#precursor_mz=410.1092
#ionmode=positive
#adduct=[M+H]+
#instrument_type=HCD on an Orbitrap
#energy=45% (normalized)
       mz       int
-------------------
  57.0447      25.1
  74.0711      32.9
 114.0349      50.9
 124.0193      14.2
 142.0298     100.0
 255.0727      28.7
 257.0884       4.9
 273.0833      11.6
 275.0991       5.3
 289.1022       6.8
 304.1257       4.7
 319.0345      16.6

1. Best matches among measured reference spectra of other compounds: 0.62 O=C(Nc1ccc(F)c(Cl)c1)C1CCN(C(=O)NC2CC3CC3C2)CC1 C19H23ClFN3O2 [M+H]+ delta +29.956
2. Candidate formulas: C10H25FN5O5PS2 (+0.1 ppm), C17H17F2N5O3S (-0.2 ppm), C18H23Cl2F2NO3 (-0.9 ppm), C11H18F2N9O2PS (+2.3 ppm), C14H23F4NO4S2 (+3.6 ppm); 91 CHNOPSFCl formulas within 5 ppm
3. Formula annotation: C17H17F2N5O3S
4. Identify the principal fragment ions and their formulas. 319.0345 C15H9F2N2O2S+; 275.0991 C15H13F2N2O+; 273.0833 C15H11F2N2O+; 257.0884 C15H11F2N2+; 255.0727 C15H9F2N2+; 124.0193 C6H3FNO+; 74.0711 C2H8N3+; 57.0447 C2H5N2+
5. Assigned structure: CN1C(N)=NC(C)(c2cc(NC(=O)c3ccc(F)cn3)ccc2F)CS1(=O)=O
6. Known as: Verubecestat
